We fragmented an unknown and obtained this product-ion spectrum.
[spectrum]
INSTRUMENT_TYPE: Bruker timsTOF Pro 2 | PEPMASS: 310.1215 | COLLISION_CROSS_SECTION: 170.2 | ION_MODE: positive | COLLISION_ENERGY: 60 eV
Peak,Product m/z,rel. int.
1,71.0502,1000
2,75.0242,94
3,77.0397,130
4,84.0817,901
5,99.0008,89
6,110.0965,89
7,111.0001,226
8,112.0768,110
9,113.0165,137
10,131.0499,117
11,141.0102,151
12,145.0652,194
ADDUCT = [M+H]+
FORMULA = C16H20ClNO3
GROUPS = amide; benzene ring; piperidine; aryl chloride
SMILES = O=C(C1CCCO1)N1CCC(Oc2ccccc2Cl)CC1
